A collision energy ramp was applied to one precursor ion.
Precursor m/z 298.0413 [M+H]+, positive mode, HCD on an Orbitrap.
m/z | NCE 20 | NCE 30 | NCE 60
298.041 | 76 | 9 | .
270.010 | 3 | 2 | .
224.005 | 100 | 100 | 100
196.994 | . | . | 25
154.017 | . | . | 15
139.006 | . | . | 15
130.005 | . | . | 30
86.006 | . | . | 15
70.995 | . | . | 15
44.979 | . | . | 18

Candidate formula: C12H12ClN3O2S
What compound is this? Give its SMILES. CCOC(=O)Cc1csc(Nc2ccc(Cl)cn2)n1
